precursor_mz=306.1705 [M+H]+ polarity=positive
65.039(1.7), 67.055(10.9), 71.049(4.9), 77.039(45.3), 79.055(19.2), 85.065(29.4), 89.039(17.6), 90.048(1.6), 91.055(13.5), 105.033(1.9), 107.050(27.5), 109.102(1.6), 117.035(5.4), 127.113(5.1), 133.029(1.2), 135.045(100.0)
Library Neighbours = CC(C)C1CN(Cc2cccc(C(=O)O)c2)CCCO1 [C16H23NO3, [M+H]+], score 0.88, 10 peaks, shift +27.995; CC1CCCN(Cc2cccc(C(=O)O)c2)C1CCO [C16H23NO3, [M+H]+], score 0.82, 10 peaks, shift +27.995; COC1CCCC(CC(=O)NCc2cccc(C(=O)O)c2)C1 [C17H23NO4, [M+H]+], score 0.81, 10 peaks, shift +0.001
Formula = C17H23NO4
Smiles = CC(C)(C(=O)NCc1cccc(C(=O)O)c1)C1CCCCO1
Instrument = Bruker timsTOF Pro 2
Collision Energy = 60 eV
Ccs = 173.8
